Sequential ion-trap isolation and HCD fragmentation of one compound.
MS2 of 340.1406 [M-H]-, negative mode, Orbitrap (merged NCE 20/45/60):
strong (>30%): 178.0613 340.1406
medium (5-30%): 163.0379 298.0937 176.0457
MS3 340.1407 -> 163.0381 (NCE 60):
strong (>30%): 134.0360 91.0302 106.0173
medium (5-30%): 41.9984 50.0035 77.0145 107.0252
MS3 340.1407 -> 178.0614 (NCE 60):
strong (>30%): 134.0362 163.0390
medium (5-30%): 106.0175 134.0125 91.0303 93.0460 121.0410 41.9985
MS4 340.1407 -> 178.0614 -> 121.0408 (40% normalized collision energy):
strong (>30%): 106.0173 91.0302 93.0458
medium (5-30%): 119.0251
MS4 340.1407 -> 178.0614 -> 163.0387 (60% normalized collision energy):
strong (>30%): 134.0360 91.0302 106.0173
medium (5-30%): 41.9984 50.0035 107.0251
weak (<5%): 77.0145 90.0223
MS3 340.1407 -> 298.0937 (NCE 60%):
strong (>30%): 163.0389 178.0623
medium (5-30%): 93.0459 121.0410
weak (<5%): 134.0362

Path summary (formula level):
C17H18N5O3- -(C9H10N2O)-> C8H8N3O2- -(C2H3NO)-> C6H5N2O-
C17H18N5O3- -(C9H10N2O)-> C8H8N3O2- -(CH3)-> C7H5N3O2-
C17H18N5O3- -(C3H6)-> C14H12N5O3-
Elemental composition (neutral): C17H19N5O3. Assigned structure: CCCn1c(C(=O)Nc2cccnc2)cc2c(=O)n(C)c(=O)n(C)c21.
